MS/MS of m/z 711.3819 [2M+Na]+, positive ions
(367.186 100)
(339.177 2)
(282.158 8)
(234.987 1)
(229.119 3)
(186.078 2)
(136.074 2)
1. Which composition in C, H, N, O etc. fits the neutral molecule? C17H24N6O2
2. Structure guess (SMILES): O=C(c1ccn(C2CCCC2)n1)N1CCCC(O)(Cn2ccnn2)C1
3. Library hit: 1-(1-cyclopentyl-1H-pyrazole-3-carbonyl)-3-[(1H-1,2,3-triazol-1-yl)methyl]piperidin-3-ol
4. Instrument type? Bruker timsTOF Pro 2
5. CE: 60 eV
6. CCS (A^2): 260.4
